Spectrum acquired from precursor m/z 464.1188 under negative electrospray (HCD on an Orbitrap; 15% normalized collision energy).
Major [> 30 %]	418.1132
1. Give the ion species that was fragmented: [M+HCOO]-
2. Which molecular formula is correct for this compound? C19H16F3N5O3
3. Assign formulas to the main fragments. 418.1132 C19H15F3N5O3-
4. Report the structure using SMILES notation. O=C(Cn1nc(-c2cccnc2)n(C2CC2)c1=O)Nc1ccc(OC(F)(F)F)cc1
